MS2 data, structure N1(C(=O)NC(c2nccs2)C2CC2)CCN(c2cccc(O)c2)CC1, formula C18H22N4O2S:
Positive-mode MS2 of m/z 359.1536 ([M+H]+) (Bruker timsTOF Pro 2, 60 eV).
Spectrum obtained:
    91.0544(0.03)
    94.0655(0.04) C6H8N+
    98.0065(0.17) C4H4NS+
    104.0499(0.03) C7H6N+
    105.0579(0.08) C7H7N+
    111.0267(0.03)
    122.0607(0.04) C7H8NO+
    123.0145(1.00) C6H5NS+
    134.0608(0.12) C8H8NO+
    135.0681(0.05)
    136.0222(0.73) C7H6NS+
    136.0767(0.40) C8H10NO+
    138.0380(0.84) C7H8NS+
    148.0760(0.03) C9H10NO+
    177.1032(0.02) C10H13N2O+
    179.1186(0.08) C10H15N2O+
